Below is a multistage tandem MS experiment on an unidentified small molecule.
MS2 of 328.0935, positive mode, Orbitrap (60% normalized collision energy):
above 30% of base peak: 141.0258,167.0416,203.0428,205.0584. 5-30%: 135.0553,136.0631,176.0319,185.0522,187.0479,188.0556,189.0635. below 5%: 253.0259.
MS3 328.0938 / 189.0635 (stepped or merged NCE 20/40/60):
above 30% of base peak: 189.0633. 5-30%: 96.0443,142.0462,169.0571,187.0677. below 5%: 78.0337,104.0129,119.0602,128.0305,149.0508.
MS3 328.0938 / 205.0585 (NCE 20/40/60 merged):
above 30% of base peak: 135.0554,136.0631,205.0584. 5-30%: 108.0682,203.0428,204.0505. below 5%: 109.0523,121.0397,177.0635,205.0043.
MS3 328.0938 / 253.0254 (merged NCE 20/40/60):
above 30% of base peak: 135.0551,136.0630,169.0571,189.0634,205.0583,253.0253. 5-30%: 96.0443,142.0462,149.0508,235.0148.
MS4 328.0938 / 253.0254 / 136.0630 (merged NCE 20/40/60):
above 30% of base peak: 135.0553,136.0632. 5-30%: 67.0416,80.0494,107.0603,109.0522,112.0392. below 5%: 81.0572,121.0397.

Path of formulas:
C11H17F3N3O3S+, minus C3H9NO3S gives C8H8F3N2+
C11H17F3N3O3S+, minus C3H9NO2S gives C8H8F3N2O+
C11H17F3N3O3S+, minus C3H9NO gives C8H8F3N2O2S+
Precursor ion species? [M+H]+. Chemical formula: C11H16F3N3O3S. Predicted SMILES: CCNS(=O)(=O)c1ccc(C(F)(F)F)nc1NCCOC.
